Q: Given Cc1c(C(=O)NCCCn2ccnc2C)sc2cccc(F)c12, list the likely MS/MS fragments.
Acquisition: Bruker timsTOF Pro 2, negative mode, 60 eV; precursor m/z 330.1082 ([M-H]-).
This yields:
strong (>30%): 165.018 [C9H6FS-] 145.012 [C9H5S-] 164.010 [C9H5FS-]
medium (5-30%): 133.045
CCS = 202.7
